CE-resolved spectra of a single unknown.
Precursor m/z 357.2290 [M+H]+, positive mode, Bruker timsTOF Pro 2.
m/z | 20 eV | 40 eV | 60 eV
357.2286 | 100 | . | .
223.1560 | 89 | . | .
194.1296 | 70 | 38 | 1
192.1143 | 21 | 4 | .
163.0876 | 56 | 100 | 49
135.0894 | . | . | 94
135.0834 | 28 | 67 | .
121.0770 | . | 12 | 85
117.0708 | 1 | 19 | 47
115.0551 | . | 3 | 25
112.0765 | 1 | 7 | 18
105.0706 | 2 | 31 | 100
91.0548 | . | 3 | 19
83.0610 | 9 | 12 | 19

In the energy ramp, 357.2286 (C20H29N4O2+) starts as the base peak and 105.0706 (C8H9+) ends as it.
fragments: 223.1560 C11H19N4O+; 194.1296 C10H16N3O+; 192.1143 C10H14N3O+; 163.0876 C9H11N2O+; 135.0834 C9H11O+; 121.0770 C7H9N2+; 117.0708 C9H9+; 115.0551 C9H7+
formula: C20H28N4O2
smiles: CC(NCC1CCC(=O)N(C)C1c1nccn1C)c1cccc(CO)c1
